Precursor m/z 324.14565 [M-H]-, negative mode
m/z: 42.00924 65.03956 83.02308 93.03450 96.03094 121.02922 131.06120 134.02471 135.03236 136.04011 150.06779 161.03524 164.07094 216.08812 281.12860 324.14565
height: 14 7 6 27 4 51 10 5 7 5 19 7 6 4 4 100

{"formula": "C17H19N5O2", "precursor_ion": "C17H18N5O2-", "fragments": "216.08812 C10H10N5O-; 164.07094 C9H10NO2-; 96.03094 C2H2N5-; 83.02308 CHN5-", "rdbe": "11", "groups": "benzene ring", "smiles": "CCOc1cccc(CNc2nn[nH]n2)c1OCc1ccccc1", "instrument": "Orbitrap ID-X, MSn scans merged into one pseudo-MS2", "collision_energy": "NCE 20/30/40/60 merged"}
